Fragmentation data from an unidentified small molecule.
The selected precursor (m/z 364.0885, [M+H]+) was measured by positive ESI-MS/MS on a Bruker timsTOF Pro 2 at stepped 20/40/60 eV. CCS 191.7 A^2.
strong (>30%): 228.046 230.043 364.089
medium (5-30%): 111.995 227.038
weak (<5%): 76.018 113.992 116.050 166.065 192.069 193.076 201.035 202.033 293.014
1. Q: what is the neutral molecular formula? C17H18ClN3O2S
2. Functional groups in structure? sulfonamide, benzene ring, pyridine, imidazole, aryl chloride
3. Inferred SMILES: CCN(CC)S(=O)(=O)c1ccc(-c2cn3cc(Cl)ccc3n2)cc1
